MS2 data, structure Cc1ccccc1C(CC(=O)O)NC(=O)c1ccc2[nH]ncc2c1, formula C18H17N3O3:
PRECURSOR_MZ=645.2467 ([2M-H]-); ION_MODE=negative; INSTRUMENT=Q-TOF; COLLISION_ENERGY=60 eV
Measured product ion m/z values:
117.046 : 6 <C7H5N2->, 160.052 : 100 <C8H6N3O->, 262.098 : 21 <C16H12N3O->, 322.118 : 32 <C18H16N3O3->
CCS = 246.9
